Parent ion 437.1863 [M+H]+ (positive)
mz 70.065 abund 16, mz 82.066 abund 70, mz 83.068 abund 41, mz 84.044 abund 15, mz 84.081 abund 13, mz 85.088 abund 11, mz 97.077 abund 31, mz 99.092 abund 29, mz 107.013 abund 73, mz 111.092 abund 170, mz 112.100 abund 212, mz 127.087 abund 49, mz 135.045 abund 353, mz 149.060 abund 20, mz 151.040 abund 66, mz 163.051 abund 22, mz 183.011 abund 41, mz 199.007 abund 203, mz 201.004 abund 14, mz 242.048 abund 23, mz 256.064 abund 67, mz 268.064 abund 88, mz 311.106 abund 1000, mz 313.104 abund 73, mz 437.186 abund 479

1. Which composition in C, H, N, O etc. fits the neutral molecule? C20H28N4O5S
2. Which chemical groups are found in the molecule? tertiary amine, sulfonamide, benzene ring
3. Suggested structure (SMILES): CC(C)(C)c1nc(CN2CCCN(S(=O)(=O)c3ccc4c(c3)OCCO4)CC2)no1
4. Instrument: Bruker timsTOF Pro 2
5. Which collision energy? stepped 20/40/60 eV
6. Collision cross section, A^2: 207.8
